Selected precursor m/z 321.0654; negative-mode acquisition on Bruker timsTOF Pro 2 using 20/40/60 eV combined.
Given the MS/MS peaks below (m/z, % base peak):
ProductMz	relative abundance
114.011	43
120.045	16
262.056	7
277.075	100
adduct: [M-H]-
formula: C15H15ClN2O4
smiles: COc1ccc(C(NC(=O)c2cc(Cl)cn2C)C(=O)O)cc1
